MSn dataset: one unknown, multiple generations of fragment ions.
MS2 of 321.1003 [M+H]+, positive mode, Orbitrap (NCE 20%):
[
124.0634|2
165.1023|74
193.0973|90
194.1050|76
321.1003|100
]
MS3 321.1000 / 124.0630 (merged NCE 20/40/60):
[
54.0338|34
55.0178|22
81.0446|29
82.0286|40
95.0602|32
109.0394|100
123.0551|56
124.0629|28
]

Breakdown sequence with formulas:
C16H18ClN2O3+, minus C10H10ClO2 gives C6H8N2O+
{"formula": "C16H17ClN2O3", "smiles": "COc1ccc(NC(=O)C(C)(C)Oc2ccc(Cl)cc2)cn1"}
